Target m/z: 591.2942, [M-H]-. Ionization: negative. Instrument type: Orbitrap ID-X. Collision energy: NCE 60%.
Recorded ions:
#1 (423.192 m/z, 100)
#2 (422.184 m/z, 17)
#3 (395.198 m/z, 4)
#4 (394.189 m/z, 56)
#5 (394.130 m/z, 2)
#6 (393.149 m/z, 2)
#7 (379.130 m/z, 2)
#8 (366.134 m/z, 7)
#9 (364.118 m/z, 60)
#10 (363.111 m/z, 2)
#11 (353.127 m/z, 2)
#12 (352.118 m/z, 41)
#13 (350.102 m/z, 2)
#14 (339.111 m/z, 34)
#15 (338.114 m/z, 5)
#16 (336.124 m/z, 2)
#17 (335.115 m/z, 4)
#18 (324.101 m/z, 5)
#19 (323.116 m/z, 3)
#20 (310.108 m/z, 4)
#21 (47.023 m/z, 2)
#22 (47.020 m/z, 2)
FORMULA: C32H36N10O2
NAME: Targapremir-210
SMILES: CN1CCN(c2ccc3nc(-c4ccc5nc(-c6cccc(OCCCC(=O)NCCCN=[N+]=[N-])c6)[nH]c5c4)[nH]c3c2)CC1
